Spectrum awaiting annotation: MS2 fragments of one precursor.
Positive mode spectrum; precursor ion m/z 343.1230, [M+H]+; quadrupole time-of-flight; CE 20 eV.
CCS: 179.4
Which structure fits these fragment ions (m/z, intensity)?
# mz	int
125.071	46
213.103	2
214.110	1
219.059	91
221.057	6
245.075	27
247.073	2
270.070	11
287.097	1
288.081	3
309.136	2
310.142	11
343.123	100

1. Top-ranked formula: C17H18N4O2S
2. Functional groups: thioether, benzene ring, pyrimidine
3. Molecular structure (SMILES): c1ccc(-c2[nH]c(SC(C)c3nnc(CC)o3)nc(=O)c2C)cc1
